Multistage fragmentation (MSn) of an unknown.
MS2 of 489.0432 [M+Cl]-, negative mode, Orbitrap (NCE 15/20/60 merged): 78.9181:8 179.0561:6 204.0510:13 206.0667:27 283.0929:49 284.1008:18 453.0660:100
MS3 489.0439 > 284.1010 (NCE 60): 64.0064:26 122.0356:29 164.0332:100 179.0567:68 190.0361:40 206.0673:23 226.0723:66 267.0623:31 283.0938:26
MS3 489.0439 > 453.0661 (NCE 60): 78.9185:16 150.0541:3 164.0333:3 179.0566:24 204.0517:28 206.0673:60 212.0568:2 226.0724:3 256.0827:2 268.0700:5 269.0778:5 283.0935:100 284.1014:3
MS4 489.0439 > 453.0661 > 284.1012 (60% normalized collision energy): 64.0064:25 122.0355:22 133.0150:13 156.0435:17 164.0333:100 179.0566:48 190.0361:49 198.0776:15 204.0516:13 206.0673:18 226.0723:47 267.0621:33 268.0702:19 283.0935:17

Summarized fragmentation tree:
C20H19BrClN6O2- -(C7H7BrCl)-> C13H12N6O2-
C20H19BrClN6O2- -(ClH)-> C20H18BrN6O2- -(C7H6Br)-> C13H12N6O2-
- Determine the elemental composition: C20H19BrN6O2
- Give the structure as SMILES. Cn1c(=O)c2c(nc(NCc3cccnc3)n2Cc2cccc(Br)c2)n(C)c1=O
